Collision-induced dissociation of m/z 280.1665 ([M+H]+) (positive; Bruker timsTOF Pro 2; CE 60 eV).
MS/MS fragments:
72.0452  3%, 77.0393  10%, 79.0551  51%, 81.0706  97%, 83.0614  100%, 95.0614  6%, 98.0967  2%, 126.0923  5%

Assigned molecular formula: C14H21N3O3. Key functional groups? carboxylic acid, amide, pyrazole. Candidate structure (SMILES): Cc1cnn(CCC(=O)NC2CCC(C(=O)O)CC2)c1. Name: 4-[3-(4-methyl-1H-pyrazol-1-yl)propanamido]cyclohexane-1-carboxylic acid.
